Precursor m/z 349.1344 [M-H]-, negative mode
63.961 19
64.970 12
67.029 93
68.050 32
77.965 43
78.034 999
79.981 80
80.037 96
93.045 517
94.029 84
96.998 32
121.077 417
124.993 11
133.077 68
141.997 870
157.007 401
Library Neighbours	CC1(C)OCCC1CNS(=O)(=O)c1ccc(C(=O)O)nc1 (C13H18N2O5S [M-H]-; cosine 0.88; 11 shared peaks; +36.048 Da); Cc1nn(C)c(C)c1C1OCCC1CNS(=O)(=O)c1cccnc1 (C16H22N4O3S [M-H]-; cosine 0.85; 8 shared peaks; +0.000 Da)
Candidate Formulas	C16H22N4O3S (+1.2 ppm), C10H22ClF3N6O2 (-8.0 ppm), C13H18N8O4 (-9.8 ppm); 73 CHNOPSFCl formulas within 10 ppm
Formula	C16H22N4O3S
Fragments	157.007 C5H5N2O2S-; 141.997 C5H4NO2S-; 121.077 C7H9N2-; 94.029 C5H4NO-; 93.045 C5H5N2-; 79.981 H2NO2S-; 78.034 C5H4N-; 67.029 C3H3N2-
Smiles	CCn1nccc1C1OCCCC1CNS(=O)(=O)c1cccnc1
Instrument	Bruker timsTOF Pro 2
Collision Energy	60 eV
Ccs	191.9
